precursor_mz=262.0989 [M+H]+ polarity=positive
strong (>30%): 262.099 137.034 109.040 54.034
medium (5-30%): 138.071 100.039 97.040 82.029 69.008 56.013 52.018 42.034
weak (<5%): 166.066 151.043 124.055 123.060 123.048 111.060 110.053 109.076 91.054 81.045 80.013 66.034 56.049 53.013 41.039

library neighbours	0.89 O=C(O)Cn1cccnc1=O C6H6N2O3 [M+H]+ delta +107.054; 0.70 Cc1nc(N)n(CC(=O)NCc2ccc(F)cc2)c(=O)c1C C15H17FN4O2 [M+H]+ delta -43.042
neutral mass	261.0914
formula	C13H12FN3O2
fragments	138.071 C8H9FN+; 137.034 C6H5N2O2+; 109.040 C5H5N2O+
smiles	c1(C)cc(NC(=O)Cn2cccnc2=O)ccc1F
instrument	Orbitrap ID-X, MSn scans merged into one pseudo-MS2
collision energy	stepped or merged NCE 20/30/40/60
